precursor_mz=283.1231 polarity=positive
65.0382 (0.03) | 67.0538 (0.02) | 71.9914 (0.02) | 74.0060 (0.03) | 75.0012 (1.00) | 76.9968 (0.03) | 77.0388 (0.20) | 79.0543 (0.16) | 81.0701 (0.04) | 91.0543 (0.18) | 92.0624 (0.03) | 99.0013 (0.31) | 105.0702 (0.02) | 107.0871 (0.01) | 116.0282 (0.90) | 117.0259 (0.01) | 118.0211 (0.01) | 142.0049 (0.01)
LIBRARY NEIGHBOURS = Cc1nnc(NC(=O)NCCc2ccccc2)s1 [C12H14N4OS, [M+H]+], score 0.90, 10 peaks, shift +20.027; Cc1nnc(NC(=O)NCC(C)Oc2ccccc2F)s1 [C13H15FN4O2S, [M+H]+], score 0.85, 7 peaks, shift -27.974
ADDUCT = [M+H]+
CANDIDATE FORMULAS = C10H12F2N8 (+1.9 ppm), C12H18N4O2S (+2.8 ppm), C17H15FN2O (-3.6 ppm); 25 CHNOPSFCl formulas within 10 ppm
FORMULA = C12H18N4O2S
FRAGMENTS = 116.0282 C3H6N3S+, 99.0013 C3H3N2S+, 77.0388 C6H5+
SMILES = Cc1nnc(NC(=O)NC2CC3CC(CO)CC32)s1
INSTRUMENT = Bruker timsTOF Pro 2
COLLISION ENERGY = 60 eV
CCS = 169.4
